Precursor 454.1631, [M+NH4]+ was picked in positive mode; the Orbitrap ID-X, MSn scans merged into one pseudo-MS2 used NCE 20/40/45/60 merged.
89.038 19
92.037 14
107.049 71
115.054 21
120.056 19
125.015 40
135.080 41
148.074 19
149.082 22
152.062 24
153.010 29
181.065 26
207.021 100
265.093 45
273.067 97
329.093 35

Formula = C22H25ClO7
Fragments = 273.067 C16H14ClO2+, 207.021 C11H8ClO2+, 107.049 C7H7O+
Rdbe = 10
Groups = alcohol; benzene ring; aryl chloride
Name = Ertugliflozin
Smiles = C(C)Oc1ccc(Cc2cc(C34OCC(CO)(O3)C(O)C(O)C4O)ccc2Cl)cc1
